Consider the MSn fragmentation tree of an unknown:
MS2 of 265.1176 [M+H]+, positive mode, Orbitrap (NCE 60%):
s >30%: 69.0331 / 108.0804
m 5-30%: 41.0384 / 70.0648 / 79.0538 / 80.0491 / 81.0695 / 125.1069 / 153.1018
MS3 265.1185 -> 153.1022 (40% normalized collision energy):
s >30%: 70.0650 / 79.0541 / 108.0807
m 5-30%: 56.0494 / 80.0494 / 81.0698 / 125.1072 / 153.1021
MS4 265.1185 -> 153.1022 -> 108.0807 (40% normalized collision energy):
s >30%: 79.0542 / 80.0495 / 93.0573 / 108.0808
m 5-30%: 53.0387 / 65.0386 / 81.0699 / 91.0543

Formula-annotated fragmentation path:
C13H17N2O4+ -(C5H4O3)-> C8H13N2O+ -(CH3NO)-> C7H10N+
Question: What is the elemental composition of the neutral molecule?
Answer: C13H16N2O4
Question: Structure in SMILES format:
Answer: O=C(O)c1ncoc1C1CCCN(C(=O)C2CC2)C1
